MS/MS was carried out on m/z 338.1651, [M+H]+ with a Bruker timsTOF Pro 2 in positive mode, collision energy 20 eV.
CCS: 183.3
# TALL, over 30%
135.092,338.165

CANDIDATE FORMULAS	C15H23N5O2S (+1.7 ppm), C12H22ClF2N7 (-4.5 ppm), C14H25ClF5N (-5.2 ppm), C17H24ClN3O2 (+6.3 ppm), C12H25Cl2N7 (+8.8 ppm); 38 CHNOPSFCl formulas within 10 ppm
FORMULA	C15H23N5O2S
FRAGMENTS	135.092 C8H11N2+
RDBE	7
SMILES	c1c(S(=O)(=O)NCc2cn3c(n2)CCCC3)ncn1CC(C)C
